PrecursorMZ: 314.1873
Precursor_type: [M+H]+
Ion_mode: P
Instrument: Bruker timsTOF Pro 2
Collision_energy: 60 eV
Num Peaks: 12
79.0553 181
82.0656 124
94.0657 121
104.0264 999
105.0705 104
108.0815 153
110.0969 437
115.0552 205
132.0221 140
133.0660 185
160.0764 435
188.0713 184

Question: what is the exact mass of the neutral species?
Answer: 313.1790
Question: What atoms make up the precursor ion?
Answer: C18H24N3O2+
Question: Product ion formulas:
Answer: 188.0713 C11H10NO2+, 160.0764 C10H10NO+, 110.0969 C7H12N+, 108.0815 C7H10N+, 94.0657 C6H8N+, 82.0656 C5H8N+, 79.0553 C6H7+
Question: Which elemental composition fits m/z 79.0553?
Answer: C6H7+
Question: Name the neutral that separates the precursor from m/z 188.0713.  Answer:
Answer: C7H14N2
Question: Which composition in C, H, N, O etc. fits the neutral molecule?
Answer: C18H23N3O2
Question: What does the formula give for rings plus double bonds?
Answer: 9
Question: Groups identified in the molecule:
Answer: amide, tertiary amine, benzene ring, piperidine, pyrrolidine
Question: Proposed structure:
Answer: O=C(NC1CC1)c1ccc(C(=O)NC23CCCN(CC2)C3)cc1
